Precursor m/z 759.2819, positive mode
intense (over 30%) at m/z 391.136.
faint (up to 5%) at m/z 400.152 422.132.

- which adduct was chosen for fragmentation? [2M+Na]+
- What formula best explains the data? C17H19F3N4O2
- MS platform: Bruker timsTOF Pro 2
- Energy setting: 40 eV
- CCS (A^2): 265.4
